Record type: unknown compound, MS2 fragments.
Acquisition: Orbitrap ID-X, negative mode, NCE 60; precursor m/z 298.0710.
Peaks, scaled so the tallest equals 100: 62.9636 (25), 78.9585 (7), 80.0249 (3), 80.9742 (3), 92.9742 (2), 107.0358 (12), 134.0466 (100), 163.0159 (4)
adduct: [M-H]-
formula: C10H14N5O4P
smiles: Nc1ncc2ncn(CC3(OCP(=O)(O)O)CC3)c2n1
name: Besifovir
